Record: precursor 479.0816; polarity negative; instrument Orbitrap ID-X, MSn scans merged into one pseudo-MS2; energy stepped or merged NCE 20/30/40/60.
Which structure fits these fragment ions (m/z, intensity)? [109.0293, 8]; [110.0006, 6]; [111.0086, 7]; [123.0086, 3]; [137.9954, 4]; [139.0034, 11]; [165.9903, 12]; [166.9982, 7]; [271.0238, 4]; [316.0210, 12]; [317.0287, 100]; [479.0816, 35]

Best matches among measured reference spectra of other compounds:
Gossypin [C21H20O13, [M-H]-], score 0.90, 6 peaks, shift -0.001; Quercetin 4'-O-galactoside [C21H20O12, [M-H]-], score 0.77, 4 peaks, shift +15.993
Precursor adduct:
[M-H]-
Which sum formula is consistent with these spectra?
C21H20O13
Proposed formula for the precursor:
C21H19O13-
Neutral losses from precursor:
C6H10O5 (an anhydrohexose) to 317.0287
Chemical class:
Phenylpropanoids and polyketides > Flavonoids > Flavonoid glycosides
What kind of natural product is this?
Shikimates and Phenylpropanoids > Flavonoids > Flavonols
Groups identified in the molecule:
phenol, alcohol, glycoside, benzene ring
What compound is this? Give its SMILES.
O=c1c(O)c(-c2ccc(O)c(O)c2)oc2cc(OC3OC(CO)C(O)C(O)C3O)c(O)c(O)c12
Which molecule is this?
Quercetagitrin
What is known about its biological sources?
Tagetes erecta, Achillea biebersteinii, Tagetes patula, Tagetes lucida and 5 more
